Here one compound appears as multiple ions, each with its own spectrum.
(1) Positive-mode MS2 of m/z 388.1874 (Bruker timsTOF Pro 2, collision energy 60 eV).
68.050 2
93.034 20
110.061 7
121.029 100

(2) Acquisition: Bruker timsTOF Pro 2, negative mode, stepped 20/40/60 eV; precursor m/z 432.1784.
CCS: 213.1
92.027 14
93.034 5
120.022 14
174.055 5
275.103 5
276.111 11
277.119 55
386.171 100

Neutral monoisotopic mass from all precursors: 387.1801 from 388.1874 as [M+H]+; 387.1802 from 432.1784 as [M+HCOO]-.
1. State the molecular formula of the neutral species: C20H25N3O5
2. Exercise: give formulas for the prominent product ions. from the [M+H]+ precursor, 121.029 C7H5O2+, 110.061 C6H8NO+, 93.034 C6H5O+
3. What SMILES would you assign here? COC(=O)N1CCC(NC(=O)c2ccc(OCc3c(C)noc3C)cc2)CC1
